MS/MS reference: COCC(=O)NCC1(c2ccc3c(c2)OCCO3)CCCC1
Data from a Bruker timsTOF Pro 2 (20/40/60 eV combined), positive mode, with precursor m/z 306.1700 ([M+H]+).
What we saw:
[77.0393,7.3]
[79.0549,2.5]
[81.0706,7.8]
[90.0557,10.4]
[93.0706,2.0]
[103.0550,2.2]
[105.0339,3.6]
[121.0652,4.7]
[123.0445,9.8]
[131.0497,2.4]
[149.0603,100.0]
[170.1180,13.8]
[217.1228,15.6]
[306.1705,6.5]
Ion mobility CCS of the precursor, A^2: 171.7
